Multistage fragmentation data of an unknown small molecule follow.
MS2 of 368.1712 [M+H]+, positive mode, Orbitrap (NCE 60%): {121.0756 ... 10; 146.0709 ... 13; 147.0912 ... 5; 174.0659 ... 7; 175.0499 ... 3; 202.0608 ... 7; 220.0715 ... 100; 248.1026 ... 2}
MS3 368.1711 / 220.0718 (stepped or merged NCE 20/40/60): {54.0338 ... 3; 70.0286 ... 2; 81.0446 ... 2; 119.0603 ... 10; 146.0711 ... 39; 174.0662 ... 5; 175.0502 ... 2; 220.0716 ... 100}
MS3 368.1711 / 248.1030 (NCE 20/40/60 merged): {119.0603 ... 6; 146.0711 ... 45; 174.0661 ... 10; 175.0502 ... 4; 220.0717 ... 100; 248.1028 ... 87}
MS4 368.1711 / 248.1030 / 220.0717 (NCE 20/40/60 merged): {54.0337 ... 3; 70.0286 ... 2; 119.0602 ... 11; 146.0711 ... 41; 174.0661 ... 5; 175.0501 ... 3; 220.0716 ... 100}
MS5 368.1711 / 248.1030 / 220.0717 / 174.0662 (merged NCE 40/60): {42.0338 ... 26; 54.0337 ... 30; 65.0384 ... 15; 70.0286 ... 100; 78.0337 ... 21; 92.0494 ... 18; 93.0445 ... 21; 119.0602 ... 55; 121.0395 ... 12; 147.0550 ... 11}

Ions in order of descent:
C19H22N5O3+, minus C9H12N2 gives C10H10N3O3+
C19H22N5O3+, minus C7H8N2 gives C12H14N3O3+, minus C2H4 gives C10H10N3O3+, minus CH2O2 gives C9H8N3O+
State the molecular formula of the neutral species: C19H21N5O3
Structure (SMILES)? CCOC(=O)c1c(C)oc2ncnc(N3CCN(c4ccccn4)CC3)c12
Assigned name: ETHYL 6-METHYL-4-[4-(PYRIDIN-2-YL)PIPERAZIN-1-YL]FURO[2,3-D]PYRIMIDINE-5-CARBOXYLATE
